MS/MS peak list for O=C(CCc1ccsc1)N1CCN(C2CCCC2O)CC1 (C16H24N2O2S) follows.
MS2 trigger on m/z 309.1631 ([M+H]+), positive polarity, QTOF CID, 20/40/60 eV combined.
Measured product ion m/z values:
m/e	INTENSITY
67.0543	4
85.0759	3
87.0917	14
97.0110	47
101.0425	6
110.0968	4
111.0268	15
128.1074	6
153.1391	12
169.1089	3
171.1497	51
182.0639	5
208.0795	8
266.1213	9
291.1530	4
309.1638	100
